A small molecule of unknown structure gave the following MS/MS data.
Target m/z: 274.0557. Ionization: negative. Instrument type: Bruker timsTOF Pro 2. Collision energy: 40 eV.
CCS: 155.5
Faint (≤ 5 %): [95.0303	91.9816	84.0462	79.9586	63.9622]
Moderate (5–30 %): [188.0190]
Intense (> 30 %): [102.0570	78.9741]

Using [M-H]-, the arithmetic 274.0557 + 1.0073 gives 275.0630 Da for M.
For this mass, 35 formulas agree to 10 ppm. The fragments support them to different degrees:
C11H14FNO4S +0.8 ppm, 100%
C10H12F2N3O2P -2.0 ppm, 96%
C14H13NO3S +5.0 ppm, 99%
C8H14N5O2PS +8.7 ppm, 97%
C9H13F4NO2S +9.7 ppm, 97%
Discriminating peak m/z 95.0303: C11H14FNO4S explains as C6H4F-; C14H13NO3S has no candidate.
The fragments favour C11H14FNO4S (+0.8 ppm; RDBE 5).
Breaking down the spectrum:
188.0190 C7H7FNO2S-, loss of C4H6O2
102.0570 C4H8NO2-, loss of C7H5FO2S
79.9586 O3S-, loss of C11H13FNO
78.9741 HNO2S-, loss of C11H12FO2
63.9622 O2S-, loss of C11H13FNO2
Structural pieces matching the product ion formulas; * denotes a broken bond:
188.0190 *NS(=O)(=O)Cc1ccc(F)cc1
102.0570 *NCCCC(=O)O
78.9741 *NS(*)(=O)=O
Output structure O=C(O)CCCNS(=O)(=O)Cc1ccc(F)cc1, formula C11H14FNO4S.
